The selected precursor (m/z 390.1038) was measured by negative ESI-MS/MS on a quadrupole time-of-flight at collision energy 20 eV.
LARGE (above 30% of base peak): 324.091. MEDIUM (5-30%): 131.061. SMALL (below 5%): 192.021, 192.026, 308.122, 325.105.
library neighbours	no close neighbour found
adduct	[M+HCOO]-
candidate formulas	C10H15F4N5O4 (-1.2 ppm), C15H20FNO5S (+2.8 ppm), C18H17ClFN3O (+3.4 ppm), C8H15ClF3N9O (+4.6 ppm), C15H21ClFN3OS (-6.4 ppm); 73 CHNOPSFCl formulas within 10 ppm
formula	C18H17ClFN3O
groups	amide, benzene ring, imidazole, aryl fluoride, aryl chloride
smiles	Cc1nc2ccccc2n1CCNC(=O)Cc1c(F)cccc1Cl
name	2-(2-chloro-6-fluorophenyl)-N-[2-(2-methyl-1H-1,3-benzodiazol-1-yl)ethyl]acetamide
